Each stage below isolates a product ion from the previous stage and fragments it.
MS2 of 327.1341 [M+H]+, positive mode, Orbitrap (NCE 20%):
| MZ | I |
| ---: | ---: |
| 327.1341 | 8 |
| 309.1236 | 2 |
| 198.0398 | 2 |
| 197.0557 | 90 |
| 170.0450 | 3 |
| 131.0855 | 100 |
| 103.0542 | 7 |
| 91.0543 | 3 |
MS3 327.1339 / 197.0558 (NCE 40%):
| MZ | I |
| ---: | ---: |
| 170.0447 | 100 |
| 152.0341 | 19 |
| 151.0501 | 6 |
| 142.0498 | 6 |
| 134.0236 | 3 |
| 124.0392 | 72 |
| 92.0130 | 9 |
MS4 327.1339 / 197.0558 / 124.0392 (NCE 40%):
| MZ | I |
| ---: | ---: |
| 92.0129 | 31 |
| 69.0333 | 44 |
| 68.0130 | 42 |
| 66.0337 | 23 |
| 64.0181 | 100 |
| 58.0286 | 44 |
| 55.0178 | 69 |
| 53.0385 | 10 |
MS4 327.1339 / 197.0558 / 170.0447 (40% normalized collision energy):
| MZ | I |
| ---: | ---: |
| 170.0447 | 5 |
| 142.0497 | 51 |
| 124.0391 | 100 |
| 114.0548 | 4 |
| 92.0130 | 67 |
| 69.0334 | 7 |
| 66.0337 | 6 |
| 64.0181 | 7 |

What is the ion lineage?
C18H19N2O4+, minus C10H10 gives C8H9N2O4+, minus C2H3NO2 gives C6H6NO2+
C18H19N2O4+, minus C10H10 gives C8H9N2O4+, minus CHN gives C7H8NO4+
{"formula": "C18H18N2O4", "smiles": "C(=O)(O)c1cc(OC)cc(C(=O)NCC2(c3ccccc3)CC2)n1"}
